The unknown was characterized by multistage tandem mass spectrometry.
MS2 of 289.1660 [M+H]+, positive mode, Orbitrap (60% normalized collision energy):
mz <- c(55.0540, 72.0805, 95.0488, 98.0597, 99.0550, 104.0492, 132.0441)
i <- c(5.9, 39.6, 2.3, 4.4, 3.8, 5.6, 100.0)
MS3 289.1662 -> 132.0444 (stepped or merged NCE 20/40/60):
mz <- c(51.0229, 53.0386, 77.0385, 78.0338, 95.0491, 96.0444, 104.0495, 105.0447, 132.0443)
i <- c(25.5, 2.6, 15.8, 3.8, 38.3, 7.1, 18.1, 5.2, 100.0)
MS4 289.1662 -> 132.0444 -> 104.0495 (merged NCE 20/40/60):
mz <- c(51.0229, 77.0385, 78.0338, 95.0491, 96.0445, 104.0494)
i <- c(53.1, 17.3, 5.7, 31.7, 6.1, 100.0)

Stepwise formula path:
C15H21N4O2+ -(C7H15N3O)-> C8H6NO+ -(CO)-> C7H6N+
- What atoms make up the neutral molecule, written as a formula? C15H20N4O2
- Molecular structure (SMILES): O=C1NCCN1Cc1ccccc1NC(=O)N1CCCC1
